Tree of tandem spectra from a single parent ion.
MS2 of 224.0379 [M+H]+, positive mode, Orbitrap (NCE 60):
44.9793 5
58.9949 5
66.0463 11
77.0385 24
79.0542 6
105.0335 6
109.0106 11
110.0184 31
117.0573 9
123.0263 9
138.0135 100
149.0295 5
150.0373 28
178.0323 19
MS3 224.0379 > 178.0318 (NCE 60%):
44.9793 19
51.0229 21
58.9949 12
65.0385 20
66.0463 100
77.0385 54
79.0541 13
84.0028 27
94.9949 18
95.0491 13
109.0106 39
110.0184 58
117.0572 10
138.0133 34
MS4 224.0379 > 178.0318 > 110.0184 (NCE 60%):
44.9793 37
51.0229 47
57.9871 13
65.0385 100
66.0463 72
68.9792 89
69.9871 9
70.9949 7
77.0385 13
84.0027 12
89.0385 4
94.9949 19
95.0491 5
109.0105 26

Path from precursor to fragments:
C10H10NO3S+ -(CH2O2)-> C9H8NOS+
1. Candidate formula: C10H9NO3S
2. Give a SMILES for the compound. Cc1sc(CC(=O)O)nc1-c1ccco1
